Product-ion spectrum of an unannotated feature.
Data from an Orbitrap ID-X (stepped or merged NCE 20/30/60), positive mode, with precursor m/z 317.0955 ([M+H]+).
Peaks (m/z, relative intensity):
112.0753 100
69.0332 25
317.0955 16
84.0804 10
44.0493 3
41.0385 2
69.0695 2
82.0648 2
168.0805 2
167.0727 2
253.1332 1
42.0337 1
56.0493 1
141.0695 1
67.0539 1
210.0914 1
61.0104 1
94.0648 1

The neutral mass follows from [M+H]+ as 317.0955 - 1.0073 = 316.0882 Da.
Exam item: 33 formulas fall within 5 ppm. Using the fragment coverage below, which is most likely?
C16H16N2O3S +0.2 ppm, 100%
C14H10F2N6O -0.6 ppm, 99%
C8H20N4O5S2 +2.3 ppm, 100%
C10H17N6O2PS +3.5 ppm, 100%
Both C16H16N2O3S and C8H20N4O5S2 annotate the same product ions, yet the formula is C16H16N2O3S (+0.2 ppm, RDBE 10).
My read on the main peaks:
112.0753 C6H10NO+, loss of C10H7NO2S
84.0804 C5H10N+, loss of C11H7NO3S
69.0332 C4H5O+, loss of C12H12N2O2S
Rough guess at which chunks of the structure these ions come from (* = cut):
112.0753 *CCN1CCCC1=O
69.0332 *CCCC(*)=O
Structure: O=C1CCCN1CCN1c2cccc3cccc(c23)S1(=O)=O (C16H16N2O3S).
